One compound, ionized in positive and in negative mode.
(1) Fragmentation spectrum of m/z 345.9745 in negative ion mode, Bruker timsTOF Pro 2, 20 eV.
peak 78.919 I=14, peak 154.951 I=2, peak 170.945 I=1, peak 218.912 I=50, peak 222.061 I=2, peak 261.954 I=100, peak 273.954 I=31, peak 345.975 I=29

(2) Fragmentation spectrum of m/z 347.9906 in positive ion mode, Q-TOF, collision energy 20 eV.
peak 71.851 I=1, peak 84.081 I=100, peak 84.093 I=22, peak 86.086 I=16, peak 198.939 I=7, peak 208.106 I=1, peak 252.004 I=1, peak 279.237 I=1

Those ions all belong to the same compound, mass 346.9818 from 345.9745 as [M-H]-; 346.9833 from 347.9906 as [M+H]+.
Formula	C12H14BrNO4S
Fragments	from the [M-H]- precursor, 273.954 C9H9BrNO2S-, 261.954 C8H9BrNO2S-, 218.912 C6H4BrO2S-, 78.919 Br-
Smiles	c1(Br)cc(C(=O)O)ccc1S(=O)(=O)N(CC)C1CC1
Name	3-bromo-4-[cyclopropyl(ethyl)sulfamoyl]benzoic acid
